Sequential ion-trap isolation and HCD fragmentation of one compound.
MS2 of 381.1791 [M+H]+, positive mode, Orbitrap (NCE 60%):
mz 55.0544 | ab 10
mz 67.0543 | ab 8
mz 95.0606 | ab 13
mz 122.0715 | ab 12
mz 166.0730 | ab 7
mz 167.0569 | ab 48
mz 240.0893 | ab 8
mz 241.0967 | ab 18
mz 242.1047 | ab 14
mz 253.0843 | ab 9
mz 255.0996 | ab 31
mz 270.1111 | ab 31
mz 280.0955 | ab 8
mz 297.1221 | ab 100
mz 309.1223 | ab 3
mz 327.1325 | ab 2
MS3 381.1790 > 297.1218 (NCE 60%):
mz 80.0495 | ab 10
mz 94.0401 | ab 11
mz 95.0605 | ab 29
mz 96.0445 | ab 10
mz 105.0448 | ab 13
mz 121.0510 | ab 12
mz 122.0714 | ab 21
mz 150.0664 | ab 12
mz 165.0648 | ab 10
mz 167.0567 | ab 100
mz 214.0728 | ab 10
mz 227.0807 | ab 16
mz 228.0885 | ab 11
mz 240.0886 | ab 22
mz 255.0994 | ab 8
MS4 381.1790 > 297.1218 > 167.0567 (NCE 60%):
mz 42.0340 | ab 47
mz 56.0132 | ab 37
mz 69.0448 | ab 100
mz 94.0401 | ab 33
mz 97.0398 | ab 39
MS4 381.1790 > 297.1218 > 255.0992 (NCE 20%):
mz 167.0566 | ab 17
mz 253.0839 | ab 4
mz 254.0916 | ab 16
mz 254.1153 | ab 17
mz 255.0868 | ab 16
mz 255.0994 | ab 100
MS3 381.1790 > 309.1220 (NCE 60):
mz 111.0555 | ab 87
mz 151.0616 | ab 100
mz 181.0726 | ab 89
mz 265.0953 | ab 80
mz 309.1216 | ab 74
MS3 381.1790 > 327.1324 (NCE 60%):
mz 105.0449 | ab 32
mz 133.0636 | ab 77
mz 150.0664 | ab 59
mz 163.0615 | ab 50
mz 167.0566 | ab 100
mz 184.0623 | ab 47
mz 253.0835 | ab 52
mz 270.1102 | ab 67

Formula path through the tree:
C18H21N8O2+ -(C5H8O)-> C13H13N8O+ -(CH2N2)-> C12H11N6O+
C18H21N8O2+ -(C4H8O)-> C14H13N8O+
C18H21N8O2+ -(C4H6)-> C14H15N8O2+
Give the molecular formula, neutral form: C18H20N8O2. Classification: Imidazopyrimidines / Purines and purine derivatives. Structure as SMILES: Cc1cc2ncnn2cc1Nc1ncc2c(n1)n(C1CCOCC1)c(=O)n2C.
